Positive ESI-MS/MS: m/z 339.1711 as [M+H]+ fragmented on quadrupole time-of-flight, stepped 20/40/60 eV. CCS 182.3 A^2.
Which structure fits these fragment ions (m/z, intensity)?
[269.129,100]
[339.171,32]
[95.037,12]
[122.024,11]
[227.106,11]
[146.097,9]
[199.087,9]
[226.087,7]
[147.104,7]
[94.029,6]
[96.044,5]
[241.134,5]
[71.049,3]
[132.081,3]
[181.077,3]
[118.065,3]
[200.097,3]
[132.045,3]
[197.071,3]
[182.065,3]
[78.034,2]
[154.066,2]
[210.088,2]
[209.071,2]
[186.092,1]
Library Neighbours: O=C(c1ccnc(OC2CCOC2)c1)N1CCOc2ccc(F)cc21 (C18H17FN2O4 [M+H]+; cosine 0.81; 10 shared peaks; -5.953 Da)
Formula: C20H22N2O3
Rdbe: 11
Smiles: CC1Cc2ccccc2N(C(=O)c2ccnc(OC3CCOC3)c2)C1
